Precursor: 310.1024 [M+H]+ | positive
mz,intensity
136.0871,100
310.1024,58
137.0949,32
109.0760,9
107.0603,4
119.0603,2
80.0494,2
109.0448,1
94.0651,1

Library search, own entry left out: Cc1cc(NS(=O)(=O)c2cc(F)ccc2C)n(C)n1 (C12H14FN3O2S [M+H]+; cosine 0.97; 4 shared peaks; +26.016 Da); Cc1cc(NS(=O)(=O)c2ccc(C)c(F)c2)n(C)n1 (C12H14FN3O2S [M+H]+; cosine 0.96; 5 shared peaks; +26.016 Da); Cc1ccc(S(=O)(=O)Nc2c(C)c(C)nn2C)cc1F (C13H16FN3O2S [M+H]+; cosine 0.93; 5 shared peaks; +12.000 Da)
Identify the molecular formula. C14H16FN3O2S
For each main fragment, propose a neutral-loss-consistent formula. 137.0949 C7H11N3+; 136.0871 C7H10N3+; 109.0760 C6H9N2+; 107.0603 C6H7N2+
SMILES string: Cc1ccc(S(=O)(=O)Nc2c3c(nn2C)CCC3)c(F)c1
MS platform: Orbitrap ID-X
Collision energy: stepped or merged NCE 20/45/60
